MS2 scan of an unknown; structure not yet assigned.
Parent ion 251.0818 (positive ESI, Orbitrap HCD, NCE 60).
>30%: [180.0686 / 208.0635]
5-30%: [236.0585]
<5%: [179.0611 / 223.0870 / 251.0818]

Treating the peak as [M+H]+ leaves a neutral of 251.0818 - 1.0073 = 250.0745 Da.
Filtering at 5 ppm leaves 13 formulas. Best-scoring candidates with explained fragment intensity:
C7H12ClFN6O 0.0 ppm, 74%
C8H15F4O2P -0.2 ppm, 75%
C6H12FN6O2P +0.7 ppm, 100%
C15H10N2O2 +1.2 ppm, 100%
C7H11F5N2O2 +1.8 ppm, 74%
Rather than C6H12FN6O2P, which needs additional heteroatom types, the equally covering C15H10N2O2 is selected (+1.2 ppm, RDBE 12).
The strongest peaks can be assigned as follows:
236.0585 C14H8N2O2+, loss of a methyl radical (CH3)
208.0635 C13H8N2O+, loss of C2H3O
Substructures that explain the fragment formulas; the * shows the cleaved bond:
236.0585 *Oc1ccc2c3ccnc4ccc(=O)n(c2c1)c43
Here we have 9-Methoxycanthin-6-one, C15H10N2O2, whose SMILES is COc1ccc2c3ccnc4ccc(=O)n(c2c1)c43.
Biosynthetic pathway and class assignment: Alkaloids; Tryptophan alkaloids
